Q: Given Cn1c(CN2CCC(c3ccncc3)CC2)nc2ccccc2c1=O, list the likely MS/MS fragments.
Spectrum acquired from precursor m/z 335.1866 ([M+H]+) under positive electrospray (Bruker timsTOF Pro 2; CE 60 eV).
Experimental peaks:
strong (>30%): 70.065 [C4H8N+] 117.058 [C8H7N+] 130.066 [C9H8N+] 132.081 [C9H10N+] 175.124 [C11H15N2+]
medium (5-30%): 91.054 [C7H7+] 104.048 [C7H6N+] 144.083 [C10H10N+]
